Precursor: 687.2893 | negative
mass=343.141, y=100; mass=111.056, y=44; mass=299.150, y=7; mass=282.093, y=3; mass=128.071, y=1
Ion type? [2M-H]-. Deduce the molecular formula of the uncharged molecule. C17H20N4O4. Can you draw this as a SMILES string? C1(NC(=O)c2cc(C(=O)O)ccn2)(c2noc(C(C)C)n2)CCCC1. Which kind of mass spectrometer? Bruker timsTOF Pro 2. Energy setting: 20/40/60 eV combined. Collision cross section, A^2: 258.6.
